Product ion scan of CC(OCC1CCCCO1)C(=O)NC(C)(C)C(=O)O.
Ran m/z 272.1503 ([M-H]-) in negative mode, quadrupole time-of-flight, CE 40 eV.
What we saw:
 m/z (Th)       int
  67.0553        26
  85.0296        81
  85.0664        44
 102.0564       999
 112.0764        85
 114.0929        32
 115.0773       127
 128.0703        20
 186.1123        80
 272.1517       102
Ion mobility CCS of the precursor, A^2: 168.8
